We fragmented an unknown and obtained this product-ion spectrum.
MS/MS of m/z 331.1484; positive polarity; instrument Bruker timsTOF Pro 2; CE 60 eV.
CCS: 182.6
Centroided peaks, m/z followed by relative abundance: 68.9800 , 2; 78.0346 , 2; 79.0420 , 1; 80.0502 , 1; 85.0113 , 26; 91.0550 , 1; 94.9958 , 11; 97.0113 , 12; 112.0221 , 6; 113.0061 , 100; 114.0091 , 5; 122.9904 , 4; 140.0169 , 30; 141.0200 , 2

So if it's [M+H]+, the molecule itself is 331.1484 - 1.0073 = 330.1411 Da.
Candidates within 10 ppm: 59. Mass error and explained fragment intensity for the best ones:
C15H23FN2O3S -0.7 ppm, 96%
C16H27O3PS -2.2 ppm, 76%
C9H24FN6O2PS +2.5 ppm, 82%
C18H22N2O2S +2.8 ppm, 96%
Result: C18H22N2O2S (+2.8 ppm, RDBE 9). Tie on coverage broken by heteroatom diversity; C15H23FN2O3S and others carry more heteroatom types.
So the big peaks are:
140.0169 C6H6NOS+, loss of C12H17NO
122.9904 C6H3OS+, loss of C12H20N2O
113.0061 C5H5OS+, loss of C13H18N2O
112.0221 C5H6NS+, loss of C13H17NO2
97.0113 C5H5S+, loss of C13H18N2O2
94.9958 C5H3S+, loss of C13H20N2O2
85.0113 C4H5S+, loss of C14H18N2O2
Annotation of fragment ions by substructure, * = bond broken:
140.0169 *Cc1cc(C(N)=O)cs1
122.9904 *Cc1cc(C(*)=O)cs1
113.0061 *C(=O)c1csc(*)c1
97.0113 *Cc1cc(*)cs1
Match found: C18H22N2O2S / CC1(C)COC(c2ccccc2)CN1Cc1cc(C(N)=O)cs1
